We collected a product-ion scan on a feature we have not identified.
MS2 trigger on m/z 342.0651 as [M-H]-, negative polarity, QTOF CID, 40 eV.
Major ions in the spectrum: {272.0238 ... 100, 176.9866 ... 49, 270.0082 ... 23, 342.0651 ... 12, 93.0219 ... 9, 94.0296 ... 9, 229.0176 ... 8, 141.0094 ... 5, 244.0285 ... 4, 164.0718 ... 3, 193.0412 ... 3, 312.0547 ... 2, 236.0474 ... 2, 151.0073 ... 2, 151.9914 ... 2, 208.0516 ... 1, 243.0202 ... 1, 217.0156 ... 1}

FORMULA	C17H14ClN3O3
SMILES	N#Cc1ccc(NC(=O)c2ccnc(OC3CCOC3)c2)cc1Cl
